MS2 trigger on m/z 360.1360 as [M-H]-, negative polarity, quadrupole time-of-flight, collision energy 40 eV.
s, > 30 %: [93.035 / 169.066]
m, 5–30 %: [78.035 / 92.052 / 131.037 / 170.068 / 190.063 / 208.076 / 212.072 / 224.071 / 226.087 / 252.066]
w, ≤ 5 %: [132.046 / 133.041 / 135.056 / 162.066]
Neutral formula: C21H19N3O3. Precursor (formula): C21H18N3O3-. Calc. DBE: 14. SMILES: O=C(CNC(=O)c1ccc(Oc2ccccc2)cc1)NCc1ccncc1. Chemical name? 2-[(4-phenoxyphenyl)formamido]-N-[(pyridin-4-yl)methyl]acetamide.
